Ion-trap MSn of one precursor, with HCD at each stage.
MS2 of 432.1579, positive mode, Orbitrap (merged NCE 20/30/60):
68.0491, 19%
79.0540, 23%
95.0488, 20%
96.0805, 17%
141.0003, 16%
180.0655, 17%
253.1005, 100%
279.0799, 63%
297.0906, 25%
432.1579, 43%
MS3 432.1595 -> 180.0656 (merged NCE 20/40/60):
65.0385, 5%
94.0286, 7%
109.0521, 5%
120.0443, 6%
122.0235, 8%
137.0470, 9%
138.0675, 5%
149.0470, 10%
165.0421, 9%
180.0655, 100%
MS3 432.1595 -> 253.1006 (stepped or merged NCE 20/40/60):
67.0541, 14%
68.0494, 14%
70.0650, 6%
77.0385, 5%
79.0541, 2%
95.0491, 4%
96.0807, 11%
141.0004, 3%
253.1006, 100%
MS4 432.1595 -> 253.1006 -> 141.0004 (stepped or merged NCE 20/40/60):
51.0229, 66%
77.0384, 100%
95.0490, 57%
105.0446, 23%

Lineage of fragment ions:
C21H26N3O5S+ -(C12H16N2O2S)-> C9H10NO3+
C21H26N3O5S+ -(C9H9NO3)-> C12H17N2O2S+ -(C6H12N2)-> C6H5O2S+
Identify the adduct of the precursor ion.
[M+H]+
Formula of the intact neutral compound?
C21H25N3O5S
Report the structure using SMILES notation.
COc1cc(NC(=O)N2CC3CC2CC3NS(=O)(=O)c2ccccc2)cc(OC)c1
